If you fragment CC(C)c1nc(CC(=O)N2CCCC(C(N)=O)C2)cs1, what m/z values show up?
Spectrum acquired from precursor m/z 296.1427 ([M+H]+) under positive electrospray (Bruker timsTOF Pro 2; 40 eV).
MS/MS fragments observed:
# Moderate [5-30%]
84.0808; 129.1027; 70.9950; 100.0759
# Intense [30-100%]
140.0533; 168.0482; 112.0762
